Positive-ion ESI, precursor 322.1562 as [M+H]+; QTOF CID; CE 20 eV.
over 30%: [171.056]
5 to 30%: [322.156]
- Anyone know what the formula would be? C19H19N3O2
- Degrees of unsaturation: 12
- Canonical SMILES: COc1cc(NC(=O)c2ccn(-c3ccccc3)n2)c(C)cc1C
